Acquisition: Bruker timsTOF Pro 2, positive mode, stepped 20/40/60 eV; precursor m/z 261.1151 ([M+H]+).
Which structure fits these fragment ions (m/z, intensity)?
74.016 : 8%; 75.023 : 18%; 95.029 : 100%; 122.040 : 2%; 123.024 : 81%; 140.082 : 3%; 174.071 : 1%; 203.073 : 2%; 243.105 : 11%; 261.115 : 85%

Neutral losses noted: H2O (water) to 243.105. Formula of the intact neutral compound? C13H13FN4O. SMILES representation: Cc1nnc(NC(=O)c2cccc(F)c2)n1C1CC1. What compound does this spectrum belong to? N-(4-cyclopropyl-5-methyl-4H-1,2,4-triazol-3-yl)-3-fluorobenzamide.
